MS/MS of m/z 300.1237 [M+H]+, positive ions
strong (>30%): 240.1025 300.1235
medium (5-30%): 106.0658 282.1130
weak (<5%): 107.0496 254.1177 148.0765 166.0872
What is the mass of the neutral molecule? 299.1158. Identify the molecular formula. C17H17NO4. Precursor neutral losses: H2O (water) to 282.1130, C2H4O2 (acetic acid) to 240.1025. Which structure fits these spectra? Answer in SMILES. O=C(O)CCc1ccc(NC(=O)Cc2ccc(O)cc2)cc1. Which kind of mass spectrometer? Bruker timsTOF Pro 2. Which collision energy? 20 eV. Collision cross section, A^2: 176.1.
